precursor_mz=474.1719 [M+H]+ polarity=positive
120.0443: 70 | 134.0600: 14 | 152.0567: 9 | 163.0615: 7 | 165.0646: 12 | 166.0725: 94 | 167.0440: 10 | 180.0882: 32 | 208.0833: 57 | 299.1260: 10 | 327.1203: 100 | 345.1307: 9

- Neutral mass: 473.1659
- Formula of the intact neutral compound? C20H23N7O7
- Write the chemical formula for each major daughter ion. 327.1203 C15H15N6O3+; 166.0725 C6H8N5O+; 120.0443 C7H6NO+
- So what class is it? Organoheterocyclic compounds > Pteridines and derivatives > Pterins and derivatives
- Which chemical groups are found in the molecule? carboxylic acid, amide, aniline nitrogen, benzene ring, pyrimidine
- Candidate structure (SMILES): Nc1nc(=O)c2c([nH]1)NCC(CNc1ccc(C(=O)NC(CCC(=O)O)C(=O)O)cc1)N2C=O
- Title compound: Calcium levofolinate
- In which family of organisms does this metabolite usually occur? Hominidae
- Which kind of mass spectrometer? Orbitrap ID-X
- CE: stepped or merged NCE 20/30/60
